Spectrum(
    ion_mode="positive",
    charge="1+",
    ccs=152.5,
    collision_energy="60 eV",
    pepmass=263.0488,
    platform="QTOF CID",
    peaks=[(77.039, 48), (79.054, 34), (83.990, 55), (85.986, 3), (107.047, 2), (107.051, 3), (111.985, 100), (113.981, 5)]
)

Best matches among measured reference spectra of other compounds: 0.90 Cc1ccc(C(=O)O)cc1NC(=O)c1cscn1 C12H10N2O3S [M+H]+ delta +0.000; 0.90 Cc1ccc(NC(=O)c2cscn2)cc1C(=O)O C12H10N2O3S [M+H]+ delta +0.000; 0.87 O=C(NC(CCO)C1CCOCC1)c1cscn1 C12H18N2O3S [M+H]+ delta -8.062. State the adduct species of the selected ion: [M+H]+. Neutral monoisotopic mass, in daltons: 262.0412. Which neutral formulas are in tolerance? C12H10N2O3S (+1.2 ppm), C7H11ClN6OS (+4.4 ppm), C12H7FN2O4 (+9.7 ppm); 44 CHNOPSFCl formulas within 10 ppm. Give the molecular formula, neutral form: C12H10N2O3S. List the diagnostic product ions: 77.039 = phenyl. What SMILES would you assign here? C(=O)(NC(C(=O)O)c1ccccc1)c1cscn1. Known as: (2S)-2-phenyl-2-[(1,3-thiazol-4-yl)formamido]acetic acid.
